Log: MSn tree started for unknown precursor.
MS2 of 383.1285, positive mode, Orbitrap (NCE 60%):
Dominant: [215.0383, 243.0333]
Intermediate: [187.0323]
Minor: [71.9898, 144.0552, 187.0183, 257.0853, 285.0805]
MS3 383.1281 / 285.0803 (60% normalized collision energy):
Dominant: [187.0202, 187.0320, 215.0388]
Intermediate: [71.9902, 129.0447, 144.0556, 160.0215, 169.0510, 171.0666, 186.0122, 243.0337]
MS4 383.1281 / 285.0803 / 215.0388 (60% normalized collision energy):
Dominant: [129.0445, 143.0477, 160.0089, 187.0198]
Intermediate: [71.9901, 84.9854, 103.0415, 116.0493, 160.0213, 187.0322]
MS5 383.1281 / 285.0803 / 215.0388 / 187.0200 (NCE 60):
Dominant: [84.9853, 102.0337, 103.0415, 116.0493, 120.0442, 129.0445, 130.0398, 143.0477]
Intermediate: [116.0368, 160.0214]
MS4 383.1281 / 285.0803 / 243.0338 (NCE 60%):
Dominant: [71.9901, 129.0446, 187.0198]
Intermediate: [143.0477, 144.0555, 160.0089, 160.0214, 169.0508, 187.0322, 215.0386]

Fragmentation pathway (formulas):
C18H19N6O2S+, minus C4H6N2O gives C14H13N4OS+, minus C4H6O gives C10H7N4S+, minus CH2N gives C9H5N3S+
C18H19N6O2S+, minus C4H6N2O gives C14H13N4OS+, minus C3H6 gives C11H7N4OS+
{"adduct": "[M+H]+", "formula": "C18H18N6O2S", "name": "2-(9-Isopropyl-9H-1,3,4,9-tetraaza-fluoren-2-ylsulfanyl)-N-(5-methyl-isoxazol-3-yl)-acetamide", "smiles": "Cc1cc(NC(=O)CSc2nnc3c4ccccc4n(C(C)C)c3n2)no1"}
